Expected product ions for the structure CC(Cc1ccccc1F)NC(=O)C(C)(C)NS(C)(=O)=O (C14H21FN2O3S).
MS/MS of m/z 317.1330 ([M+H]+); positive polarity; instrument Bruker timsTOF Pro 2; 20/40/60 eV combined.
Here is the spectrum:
tall [30-100%] at m/z 194.1346 [C12H17FN+], 136.0432 [C4H10NO2S+], 109.0451 [C7H6F+].
medium [5-30%] at m/z 317.1331 [C14H22FN2O3S+], 222.1295 [C13H17FNO+], 154.1034 [C9H13FN+], 137.0765 [C9H10F+].
short [0-5%] at m/z 181.0643 [C5H13N2O3S+], 86.0602 [C4H8NO+], 83.0293.
